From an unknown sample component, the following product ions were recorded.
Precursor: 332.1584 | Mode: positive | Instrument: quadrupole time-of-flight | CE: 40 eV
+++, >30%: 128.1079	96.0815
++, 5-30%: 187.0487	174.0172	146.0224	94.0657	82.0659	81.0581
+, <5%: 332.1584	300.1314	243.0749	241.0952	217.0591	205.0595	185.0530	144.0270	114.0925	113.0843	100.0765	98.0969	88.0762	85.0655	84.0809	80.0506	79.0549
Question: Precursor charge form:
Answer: [M+H]+
Question: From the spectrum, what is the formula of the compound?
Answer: C15H20F3N3O2
Question: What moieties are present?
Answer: amide, methoxy, tertiary amine, pyridine, pyrrolidine, trifluoromethyl
Question: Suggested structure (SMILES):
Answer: COC1CC(CN(C)C(=O)c2ncccc2C(F)(F)F)N(C)C1
